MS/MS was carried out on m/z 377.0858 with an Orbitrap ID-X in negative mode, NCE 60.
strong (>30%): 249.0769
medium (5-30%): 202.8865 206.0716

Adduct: [M+Cl]-
Candidate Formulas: C12H22O11 (+0.5 ppm), C14H16F6N2O (-0.8 ppm), C15H23N2O3PS (-0.9 ppm), C12H21F2N2O5P (+2.3 ppm), C13H18N4O7 (-3.4 ppm); 37 CHNOPSFCl formulas within 5 ppm
Formula: C12H22O11
Class: Carbohydrates and carbohydrate conjugates
Np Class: Carbohydrates > Saccharides
Smiles: C1(O)C(CO)OC(OC2OC(CO)C(O)C(O)C2O)C(O)C1O
Name: trehalose
Reported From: Caenorhabditis elegans, Streptomyces coelicolor, Streptomyces albidoflavus, Phellinus igniarius, among others
